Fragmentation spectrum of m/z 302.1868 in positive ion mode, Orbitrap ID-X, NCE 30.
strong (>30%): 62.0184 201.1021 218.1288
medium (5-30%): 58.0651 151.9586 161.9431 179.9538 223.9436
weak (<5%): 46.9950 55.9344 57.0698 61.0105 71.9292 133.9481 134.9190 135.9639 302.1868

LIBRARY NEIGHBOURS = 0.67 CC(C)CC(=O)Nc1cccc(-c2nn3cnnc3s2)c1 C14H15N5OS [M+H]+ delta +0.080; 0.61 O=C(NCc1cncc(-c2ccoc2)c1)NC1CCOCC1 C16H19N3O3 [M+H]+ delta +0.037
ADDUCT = [M+H]+
NEUTRAL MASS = 301.1790
FORMULA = C17H23N3O2
PRECURSOR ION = C17H24N3O2+
FRAGMENTS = 218.1288 C12H16N3O+, 201.1021 C12H13N2O+, 58.0651 C3H8N+
SMILES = CCCCC(=O)NN=C(C)c1cccc(NC(=O)C2CC2)c1
